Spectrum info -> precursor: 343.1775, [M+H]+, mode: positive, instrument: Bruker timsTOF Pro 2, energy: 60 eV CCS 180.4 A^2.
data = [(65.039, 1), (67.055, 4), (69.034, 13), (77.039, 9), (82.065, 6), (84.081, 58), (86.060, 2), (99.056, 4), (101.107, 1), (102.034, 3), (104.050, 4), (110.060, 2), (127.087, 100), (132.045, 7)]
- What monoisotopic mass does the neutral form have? 342.1692
- Ion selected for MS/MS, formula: C18H23N4O3+
- Can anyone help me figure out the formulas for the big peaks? 127.087 C6H11N2O+; 84.081 C5H10N+; 69.034 C4H5O+
- What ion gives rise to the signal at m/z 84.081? C5H10N+
- Neutral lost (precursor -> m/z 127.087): C12H12N2O2
- Identify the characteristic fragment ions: 84.081 = tetrahydropyridinium (piperidine type); 77.039 = phenyl
- Elemental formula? C18H22N4O3
- Rings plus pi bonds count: 10
- Structural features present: amide; urea; benzene ring; piperidine
- So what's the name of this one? N-[(1,2-benzoxazol-3-yl)methyl]-4-cyclopropaneamidopiperidine-1-carboxamide
- Putative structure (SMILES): O=C(NC1CCN(C(=O)NCc2noc3ccccc23)CC1)C1CC1
